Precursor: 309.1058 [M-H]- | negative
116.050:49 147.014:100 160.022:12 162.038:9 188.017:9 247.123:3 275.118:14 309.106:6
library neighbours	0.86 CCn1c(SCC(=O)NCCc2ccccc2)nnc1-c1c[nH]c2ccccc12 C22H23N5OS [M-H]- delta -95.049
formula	C18H18N2OS
fragments	188.017 C10H6NOS-; 162.038 C9H8NS-; 160.022 C9H6NS-; 147.014 C8H5NS-; 116.050 C8H6N-
smiles	Cc1cc(C)cc(NC(=O)CSc2c[nH]c3ccccc23)c1
name	N-(3,5-dimethylphenyl)-2-(1H-indol-3-ylsulfanyl)acetamide
instrument	Orbitrap ID-X
collision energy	NCE 30%
